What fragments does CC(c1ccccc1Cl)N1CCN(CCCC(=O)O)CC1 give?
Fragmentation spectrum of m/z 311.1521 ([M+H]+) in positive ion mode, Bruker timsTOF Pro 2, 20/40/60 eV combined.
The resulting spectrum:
77.0396=14
103.0550=59
112.0767=7
139.0317=95
155.1187=10
171.1137=6
173.1291=61
311.1525=100
Collision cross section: 174.5
